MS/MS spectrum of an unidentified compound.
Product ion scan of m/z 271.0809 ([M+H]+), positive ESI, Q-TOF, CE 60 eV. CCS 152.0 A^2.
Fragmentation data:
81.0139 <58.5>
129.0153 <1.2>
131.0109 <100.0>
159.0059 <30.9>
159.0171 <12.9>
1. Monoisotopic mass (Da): 270.0728
2. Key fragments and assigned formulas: 159.0059 C7H2F3O+; 131.0109 C6H2F3+
3. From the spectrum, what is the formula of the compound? C11H9F3N4O
4. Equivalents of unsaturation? 8
5. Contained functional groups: amide, benzene ring, aryl fluoride
6. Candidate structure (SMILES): Cc1nnc(NC(=O)c2c(F)ccc(F)c2F)n1C
